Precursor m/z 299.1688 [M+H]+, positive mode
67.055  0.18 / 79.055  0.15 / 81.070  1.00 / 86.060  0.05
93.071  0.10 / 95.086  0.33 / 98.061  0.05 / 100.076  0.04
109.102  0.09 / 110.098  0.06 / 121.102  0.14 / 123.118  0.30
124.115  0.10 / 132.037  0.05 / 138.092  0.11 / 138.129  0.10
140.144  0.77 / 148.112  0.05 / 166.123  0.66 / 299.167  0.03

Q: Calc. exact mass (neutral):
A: 298.1605
Q: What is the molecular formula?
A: C14H20F2N4O
Q: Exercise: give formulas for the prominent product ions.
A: 166.123 C10H16NO+, 140.144 C9H18N+, 123.118 C9H15+, 95.086 C7H11+, 81.070 C6H9+
Q: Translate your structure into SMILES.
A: O=C(Nc1cnn(C(F)F)c1)N1CCC2(CCCC2)CC1
Q: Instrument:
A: Bruker timsTOF Pro 2
Q: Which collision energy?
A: 40 eV
Q: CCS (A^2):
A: 173.1
